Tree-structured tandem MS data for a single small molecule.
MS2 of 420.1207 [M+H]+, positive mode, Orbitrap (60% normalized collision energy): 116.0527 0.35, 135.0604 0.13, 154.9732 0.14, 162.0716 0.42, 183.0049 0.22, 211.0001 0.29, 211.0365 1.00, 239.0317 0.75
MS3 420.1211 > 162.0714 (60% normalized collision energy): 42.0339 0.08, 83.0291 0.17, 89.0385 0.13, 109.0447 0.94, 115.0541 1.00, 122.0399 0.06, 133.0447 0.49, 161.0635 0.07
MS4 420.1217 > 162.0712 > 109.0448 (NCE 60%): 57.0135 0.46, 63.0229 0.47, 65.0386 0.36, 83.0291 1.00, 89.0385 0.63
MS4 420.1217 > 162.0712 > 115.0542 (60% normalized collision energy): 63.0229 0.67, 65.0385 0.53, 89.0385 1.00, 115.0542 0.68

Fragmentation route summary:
C20H23FN3O2S2+ -(C10H14N2O2S2)-> C10H9FN+ -(C3H3N)-> C7H6F+
C20H23FN3O2S2+ -(C10H14N2O2S2)-> C10H9FN+ -(CH2FN)-> C9H7+
Q: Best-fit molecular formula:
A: C20H22FN3O2S2
Q: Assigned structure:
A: CCN(CC)c1nc2sc(C(=O)N3CCC(O)(c4ccc(F)cc4)C3)cc2s1
